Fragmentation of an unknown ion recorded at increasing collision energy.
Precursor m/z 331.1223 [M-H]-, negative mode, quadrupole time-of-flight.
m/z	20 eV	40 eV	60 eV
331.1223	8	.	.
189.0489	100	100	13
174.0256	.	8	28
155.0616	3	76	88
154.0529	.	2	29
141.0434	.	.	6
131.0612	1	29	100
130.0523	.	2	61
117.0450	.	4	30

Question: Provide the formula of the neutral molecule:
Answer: C16H20N4O2S
Question: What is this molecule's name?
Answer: (2S)-N,N-dimethyl-2-({[2-(5-methylthiophen-2-yl)pyridin-3-yl]carbamoyl}amino)propanamide
Question: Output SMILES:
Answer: Cc1ccc(-c2ncccc2NC(=O)NC(C)C(=O)N(C)C)s1
